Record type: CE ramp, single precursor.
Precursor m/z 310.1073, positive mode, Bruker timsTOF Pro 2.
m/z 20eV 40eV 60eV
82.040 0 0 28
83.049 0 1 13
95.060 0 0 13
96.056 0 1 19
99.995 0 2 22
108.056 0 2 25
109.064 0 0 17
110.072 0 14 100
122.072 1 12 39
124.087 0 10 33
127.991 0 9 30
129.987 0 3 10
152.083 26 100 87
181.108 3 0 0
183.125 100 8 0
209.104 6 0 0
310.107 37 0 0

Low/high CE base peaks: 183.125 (C8H15N4O+) / 110.072 (C5H8N3+).
ADDUCT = [M+H]+
FRAGMENTS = 183.125 C8H15N4O+, 152.083 C7H10N3O+, 127.991 C5H3ClNO+, 124.087 C6H10N3+, 122.072 C6H8N3+, 110.072 C5H8N3+, 108.056 C5H6N3+, 99.995 C4H3ClN+
FORMULA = C13H16ClN5O2
SMILES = n1cn[nH]c1C1CCOC1CN(C)C(=O)c1cc(Cl)c[nH]1
